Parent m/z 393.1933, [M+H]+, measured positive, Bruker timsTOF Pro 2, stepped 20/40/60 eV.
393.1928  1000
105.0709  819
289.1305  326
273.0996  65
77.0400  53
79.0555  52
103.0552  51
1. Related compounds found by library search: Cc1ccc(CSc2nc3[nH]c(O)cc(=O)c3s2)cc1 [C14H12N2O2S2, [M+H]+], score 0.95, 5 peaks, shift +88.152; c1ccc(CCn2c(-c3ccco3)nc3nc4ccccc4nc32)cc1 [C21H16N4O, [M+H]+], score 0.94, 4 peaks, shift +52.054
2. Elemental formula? C22H24N4O3
3. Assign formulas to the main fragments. 289.1305 C14H17N4O3+, 273.0996 C13H13N4O3+, 105.0709 C8H9+, 103.0552 C8H7+, 79.0555 C6H7+, 77.0400 C6H5+
4. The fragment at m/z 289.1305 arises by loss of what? C8H8
5. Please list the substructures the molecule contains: methoxy, benzene ring, pyrimidine
6. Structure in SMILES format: CCCc1nc2c3cc(OC)c(OC)cc3n(Cc3ccc(C)cc3)c(=O)n2n1
